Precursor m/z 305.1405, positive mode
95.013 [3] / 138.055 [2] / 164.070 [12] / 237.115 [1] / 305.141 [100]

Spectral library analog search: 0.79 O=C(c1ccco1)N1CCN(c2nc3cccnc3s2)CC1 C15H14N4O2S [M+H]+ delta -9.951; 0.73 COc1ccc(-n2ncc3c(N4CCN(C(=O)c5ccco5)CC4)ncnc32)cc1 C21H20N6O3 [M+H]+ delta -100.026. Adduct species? [M+H]+. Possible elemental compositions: C15H17FN4O2 (-1.1 ppm), C10H18ClFN8 (+1.7 ppm), C10H20F4N4S (-4.1 ppm), C12H18F2N4O3 (-4.8 ppm); 20 CHNOPSFCl formulas within 5 ppm. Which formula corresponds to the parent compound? C15H17FN4O2. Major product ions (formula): 164.070 C9H10NO2+; 95.013 C5H3O2+. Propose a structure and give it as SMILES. CCc1ncnc(N2CCN(C(=O)c3ccco3)CC2)c1F. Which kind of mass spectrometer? Orbitrap ID-X. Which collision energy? NCE 20%.
